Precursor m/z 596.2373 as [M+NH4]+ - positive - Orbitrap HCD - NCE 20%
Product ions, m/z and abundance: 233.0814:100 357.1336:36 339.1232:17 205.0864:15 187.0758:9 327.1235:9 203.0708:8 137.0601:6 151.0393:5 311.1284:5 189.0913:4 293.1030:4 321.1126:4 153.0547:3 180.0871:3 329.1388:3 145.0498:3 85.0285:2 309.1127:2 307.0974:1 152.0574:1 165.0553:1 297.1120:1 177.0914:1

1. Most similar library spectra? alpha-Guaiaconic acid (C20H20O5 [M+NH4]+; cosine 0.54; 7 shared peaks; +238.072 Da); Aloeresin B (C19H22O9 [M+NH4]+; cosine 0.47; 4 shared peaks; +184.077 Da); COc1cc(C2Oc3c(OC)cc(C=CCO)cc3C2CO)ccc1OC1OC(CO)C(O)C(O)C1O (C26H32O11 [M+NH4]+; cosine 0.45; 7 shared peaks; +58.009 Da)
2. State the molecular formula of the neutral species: C28H34O13
3. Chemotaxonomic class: Lignan glycosides
4. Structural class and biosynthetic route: Shikimates and Phenylpropanoids / Lignans / Furofuranoid lignans
5. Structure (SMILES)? COc1cc(C2OCC3(OC(C)=O)C(c4ccc(OC5OC(CO)C(O)C(O)C5O)c(OC)c4)OCC23)ccc1O
6. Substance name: 8-Hydroxypinoresinol-acetat
7. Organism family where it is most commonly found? Oleaceae
